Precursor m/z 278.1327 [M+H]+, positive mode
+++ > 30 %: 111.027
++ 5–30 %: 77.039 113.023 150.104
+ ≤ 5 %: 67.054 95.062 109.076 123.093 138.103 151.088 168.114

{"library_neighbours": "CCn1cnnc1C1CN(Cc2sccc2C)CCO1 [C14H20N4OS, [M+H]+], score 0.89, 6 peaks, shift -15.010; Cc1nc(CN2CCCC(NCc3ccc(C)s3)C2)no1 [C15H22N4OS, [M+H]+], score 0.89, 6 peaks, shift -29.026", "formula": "C14H19N3OS", "precursor_ion": "C14H20N3OS+", "fragments": "150.104 C8H12N3+, 111.027 C6H7S+", "smiles": "Cc1ccc(CNC2CCOC2c2nccn2C)s1", "instrument": "Bruker timsTOF Pro 2", "collision_energy": "40 eV", "ccs": "159.7"}
